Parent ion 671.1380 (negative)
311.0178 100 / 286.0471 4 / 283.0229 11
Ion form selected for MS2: [M+Cl]-. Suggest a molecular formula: C29H32O16. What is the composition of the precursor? C29H32ClO16-. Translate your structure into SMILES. COc1c(OC2OC(COC3OCC(O)(CO)C3O)C(O)C(O)C2O)cc2occ(-c3ccc4c(c3)OCO4)c(=O)c2c1OC. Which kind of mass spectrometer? Orbitrap ID-X. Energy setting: NCE 60.
